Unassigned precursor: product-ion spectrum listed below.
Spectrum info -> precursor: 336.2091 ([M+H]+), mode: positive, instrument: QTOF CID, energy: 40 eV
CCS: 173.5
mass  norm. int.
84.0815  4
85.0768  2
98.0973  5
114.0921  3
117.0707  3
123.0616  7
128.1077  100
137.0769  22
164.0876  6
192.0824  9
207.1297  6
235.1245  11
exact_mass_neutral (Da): 335.2009. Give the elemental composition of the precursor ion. C18H27FN3O2+. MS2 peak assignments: 235.1245 C13H16FN2O+; 207.1297 C12H16FN2+; 192.0824 C11H11FNO+; 128.1077 C7H14NO+; 123.0616 C8H8F+. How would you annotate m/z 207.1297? C12H16FN2+. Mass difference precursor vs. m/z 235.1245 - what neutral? C5H11NO. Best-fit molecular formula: C18H26FN3O2. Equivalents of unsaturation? 7. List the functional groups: lactam, tertiary amine, benzene ring, piperazine, morpholine, aryl fluoride. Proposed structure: Cc1cc(F)ccc1C1C(=O)NCCN1CCN1CCOC(C)C1.
